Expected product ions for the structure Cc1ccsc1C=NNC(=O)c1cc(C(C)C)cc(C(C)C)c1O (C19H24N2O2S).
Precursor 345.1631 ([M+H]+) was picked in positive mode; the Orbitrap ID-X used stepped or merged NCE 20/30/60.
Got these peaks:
43.029 = 8 (CH3N2+) | 80.049 = 38 | 95.049 = 3 | 97.010 = 7 (C5H5S+) | 99.026 = 5 (C5H7S+) | 111.026 = 4 | 124.021 = 25 (C6H6NS+) | 141.048 = 52 (C6H9N2S+) | 167.027 = 33 (C7H7N2OS+) | 204.138 = 5 (C13H18NO+) | 205.122 = 67 (C13H17O2+) | 345.163 = 100 (C19H25N2O2S+)
